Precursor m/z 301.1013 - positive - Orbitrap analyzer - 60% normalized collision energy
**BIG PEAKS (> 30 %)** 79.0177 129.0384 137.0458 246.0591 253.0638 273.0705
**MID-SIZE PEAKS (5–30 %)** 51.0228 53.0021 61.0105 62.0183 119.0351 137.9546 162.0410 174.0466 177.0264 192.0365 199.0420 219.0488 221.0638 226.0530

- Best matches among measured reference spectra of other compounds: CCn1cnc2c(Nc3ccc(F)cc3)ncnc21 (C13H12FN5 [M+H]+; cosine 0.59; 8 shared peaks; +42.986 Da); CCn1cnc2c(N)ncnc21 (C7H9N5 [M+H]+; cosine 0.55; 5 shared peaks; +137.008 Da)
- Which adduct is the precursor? [M+H]+
- Write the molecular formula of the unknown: C14H10F2N6
- Fragment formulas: 273.0705 C12H7F2N6+; 253.0638 C12H6FN6+; 246.0591 C11H6F2N5+; 226.0530 C11H5FN5+; 129.0384 C6H5F2N+
- Identify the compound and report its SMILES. CCn1cnc2c(Nc3cc(F)cc(F)c3)nc(C#N)nc21
- Name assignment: Cruzain-IN-1
